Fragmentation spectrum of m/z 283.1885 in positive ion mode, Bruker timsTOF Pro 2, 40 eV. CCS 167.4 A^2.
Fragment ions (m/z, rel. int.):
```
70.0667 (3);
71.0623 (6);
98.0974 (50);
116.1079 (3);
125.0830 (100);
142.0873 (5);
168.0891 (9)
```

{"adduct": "[M+H]+", "formula": "C12H22N6O2", "smiles": "CN(C)c1nnc(CNC(=O)N2CCCC(C)(O)C2)[nH]1"}
